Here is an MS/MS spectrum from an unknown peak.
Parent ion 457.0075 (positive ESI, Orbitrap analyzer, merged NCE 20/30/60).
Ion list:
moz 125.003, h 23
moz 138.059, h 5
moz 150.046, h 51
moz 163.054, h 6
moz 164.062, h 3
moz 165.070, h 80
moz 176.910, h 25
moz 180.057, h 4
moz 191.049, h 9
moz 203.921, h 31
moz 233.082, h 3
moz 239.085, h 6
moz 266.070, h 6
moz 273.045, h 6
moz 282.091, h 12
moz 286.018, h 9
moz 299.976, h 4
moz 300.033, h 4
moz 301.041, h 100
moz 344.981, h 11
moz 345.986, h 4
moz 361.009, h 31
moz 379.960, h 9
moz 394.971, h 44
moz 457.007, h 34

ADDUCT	[M+H]+
FORMULA	C17H15BrClFN4O3
NAME	Selumetinib
SMILES	c1(F)c(Nc2ccc(Br)cc2Cl)c(C(=O)NOCCO)cc2c1ncn2C
